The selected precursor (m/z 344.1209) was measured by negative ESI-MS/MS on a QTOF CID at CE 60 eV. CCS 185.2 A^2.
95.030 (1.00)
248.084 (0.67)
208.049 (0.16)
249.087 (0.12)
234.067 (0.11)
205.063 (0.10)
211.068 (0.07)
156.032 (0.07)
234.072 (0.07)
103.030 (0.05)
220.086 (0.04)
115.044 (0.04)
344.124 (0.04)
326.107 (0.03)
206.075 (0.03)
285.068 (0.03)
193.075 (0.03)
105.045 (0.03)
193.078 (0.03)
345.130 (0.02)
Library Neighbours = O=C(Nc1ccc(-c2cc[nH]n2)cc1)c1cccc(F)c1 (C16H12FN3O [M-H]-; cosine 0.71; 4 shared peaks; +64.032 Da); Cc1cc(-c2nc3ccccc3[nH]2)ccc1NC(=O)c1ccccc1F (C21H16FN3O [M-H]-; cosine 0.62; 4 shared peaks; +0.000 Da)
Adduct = [M-H]-
Candidate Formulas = C21H16FN3O (+1.3 ppm), C24H15N3 (+4.6 ppm), C15H18F3N3O3 (-5.4 ppm), C8H21ClFN9OS (+5.6 ppm), C12H24FNO7S (+7.0 ppm); 65 CHNOPSFCl formulas within 10 ppm
Formula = C21H16FN3O
Fragments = 248.084 C15H10N3O-; 234.067 C14H8N3O-; 220.086 C14H10N3-; 156.032 C9H4N2O-; 95.030 C6H4F-
Smiles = c1(-c2nc3c(C)cccn3c2NC(=O)c2ccc(F)cc2)ccccc1
